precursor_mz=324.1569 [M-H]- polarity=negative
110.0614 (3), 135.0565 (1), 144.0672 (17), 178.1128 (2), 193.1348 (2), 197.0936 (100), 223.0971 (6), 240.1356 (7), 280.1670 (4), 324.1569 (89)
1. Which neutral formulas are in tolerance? C15H23N3O5 (+1.2 ppm), C16H19N7O (-2.9 ppm), C10H21F2N7O3 (-9.9 ppm); 30 CHNOPSFCl formulas within 10 ppm
2. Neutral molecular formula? C15H23N3O5
3. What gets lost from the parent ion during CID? CO2 (carbon dioxide) to 280.1670
4. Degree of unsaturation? 6
5. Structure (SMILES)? CC(C)(C)c1noc(CCC(=O)N2CCOC(CC(=O)O)C2)n1
6. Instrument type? Bruker timsTOF Pro 2
7. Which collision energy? 20 eV
8. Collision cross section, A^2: 186.0
